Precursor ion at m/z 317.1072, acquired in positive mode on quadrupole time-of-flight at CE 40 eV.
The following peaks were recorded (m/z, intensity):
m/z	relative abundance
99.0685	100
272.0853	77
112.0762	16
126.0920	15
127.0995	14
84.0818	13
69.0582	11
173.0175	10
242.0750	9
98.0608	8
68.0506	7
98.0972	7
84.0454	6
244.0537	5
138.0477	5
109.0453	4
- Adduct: [M+H]+
- Precursor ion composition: C14H19ClFN2O3+
- Losses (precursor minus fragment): CH3NO (formamide (or NH3 + CO)) to 272.0853
- Formula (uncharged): C14H18ClFN2O3
- Sum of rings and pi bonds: 6
- Please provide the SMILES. CC1OCCN(CCOc2ccc(F)cc2Cl)C1C(N)=O
